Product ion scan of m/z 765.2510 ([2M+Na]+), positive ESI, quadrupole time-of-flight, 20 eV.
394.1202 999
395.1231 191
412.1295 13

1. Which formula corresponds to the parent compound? C19H21N3O3S
2. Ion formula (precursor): C38H42N6NaO6S2+
